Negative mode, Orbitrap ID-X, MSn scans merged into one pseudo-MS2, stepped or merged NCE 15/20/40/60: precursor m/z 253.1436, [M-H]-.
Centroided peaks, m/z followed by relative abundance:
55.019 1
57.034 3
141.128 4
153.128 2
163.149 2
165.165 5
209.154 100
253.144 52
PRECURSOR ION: C14H21O4-
FRAGMENTS: 209.154 C13H21O2-; 165.165 C12H21-; 141.128 C9H17O-; 57.034 C3H5O-
NEUTRAL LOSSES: CO2 (carbon dioxide) to 209.154
FORMULA: C14H22O4
RDBE: 4
GROUPS: carboxylic acid, lactone, long alkyl chain
NAME: 3-Furancarboxylic acid, tetrahydro-4-methylene-2-octyl-5-oxo-, (2R,3S)-rel-
SMILES: C=C1C(=O)OC(CCCCCCCC)C1C(=O)O
